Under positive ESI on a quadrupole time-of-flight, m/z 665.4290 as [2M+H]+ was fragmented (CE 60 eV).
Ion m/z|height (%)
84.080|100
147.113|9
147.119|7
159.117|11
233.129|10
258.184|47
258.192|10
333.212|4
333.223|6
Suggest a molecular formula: C19H28N2O3. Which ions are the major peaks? 258.184 C17H24NO+; 233.129 C13H17N2O2+; 159.117 C12H15+; 147.119 C11H15+; 84.080 C5H10N+. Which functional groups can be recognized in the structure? carboxylic acid, amide, secondary amine, benzene ring, pyrrolidine. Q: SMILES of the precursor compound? C(CCC)c1ccc(CC(=O)N2CCC(C)(NCC(=O)O)C2)cc1.
